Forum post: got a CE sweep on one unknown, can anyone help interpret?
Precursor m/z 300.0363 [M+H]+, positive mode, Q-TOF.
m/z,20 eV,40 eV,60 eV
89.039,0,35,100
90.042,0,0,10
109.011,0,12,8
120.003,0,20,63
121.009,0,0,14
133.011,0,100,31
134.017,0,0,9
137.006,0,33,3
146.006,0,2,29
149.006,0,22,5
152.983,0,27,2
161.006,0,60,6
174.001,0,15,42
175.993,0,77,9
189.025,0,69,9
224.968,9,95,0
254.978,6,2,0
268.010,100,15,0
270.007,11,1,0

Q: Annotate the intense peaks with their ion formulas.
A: 268.010 C11H10NO3S2+; 224.968 C9H5O3S2+; 175.993 C9H4O2S+; 161.006 C9H5OS+; 152.983 C7H5S2+; 149.006 C8H5OS+; 133.011 C8H5S+
Q: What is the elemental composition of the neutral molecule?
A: C12H13NO4S2
Q: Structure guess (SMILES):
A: COC(=O)c1sc2ccccc2c1S(=O)(=O)N(C)C
